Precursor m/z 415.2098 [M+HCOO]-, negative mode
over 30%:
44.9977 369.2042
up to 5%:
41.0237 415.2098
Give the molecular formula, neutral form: C19H26N6O2
Can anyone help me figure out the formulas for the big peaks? 369.2042 C19H25N6O2-
Identify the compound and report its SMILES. Cc1nc2ccccc2n1CCNC(=O)N1CCC(N2CCNC2=O)CC1
Instrument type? Orbitrap ID-X
Energy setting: NCE 15
